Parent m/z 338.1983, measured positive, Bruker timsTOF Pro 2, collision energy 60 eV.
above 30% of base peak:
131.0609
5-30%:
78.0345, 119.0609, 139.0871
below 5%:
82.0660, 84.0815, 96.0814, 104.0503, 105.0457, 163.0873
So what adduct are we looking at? [M+H]+
Give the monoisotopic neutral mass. 337.1903
Which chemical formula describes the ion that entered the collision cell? C19H24N5O+
Which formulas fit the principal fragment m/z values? 139.0871 C7H11N2O+; 131.0609 C8H7N2+; 119.0609 C7H7N2+; 84.0815 C5H10N+
m/z 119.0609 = C7H7N2+
Q: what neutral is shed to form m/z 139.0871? C12H13N3
Which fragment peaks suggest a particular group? 84.0815 = tetrahydropyridinium (piperidine type)
Best-fit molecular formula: C19H23N5O
Calc. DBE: 11
Present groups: tertiary amine; pyridine; piperidine; imidazole
Compound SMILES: c1ccn2c(CN3CCCCC3c3nnc(C4CCC4)o3)cnc2c1
